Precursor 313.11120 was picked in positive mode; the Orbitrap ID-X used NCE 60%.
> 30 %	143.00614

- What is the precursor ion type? [M+H]+
- Possible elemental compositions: C15H18ClFN2O2 (-0.5 ppm), C16H22ClO2P (-2.1 ppm), C13H22F2O2S2 (+3.2 ppm), C10H18ClF5N2O (+3.7 ppm), C12H19ClF2N2O3 (-4.2 ppm); 23 CHNOPSFCl formulas within 5 ppm
- Identify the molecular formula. C15H18ClFN2O2
- Molecular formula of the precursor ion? C15H19ClFN2O2+
- Calculate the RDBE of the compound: 7
- Detected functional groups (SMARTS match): amide; tertiary amine; benzene ring; morpholine; aryl fluoride; aryl chloride
- SMILES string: O=C(NC1CC1)C1CN(Cc2c(F)cccc2Cl)CCO1
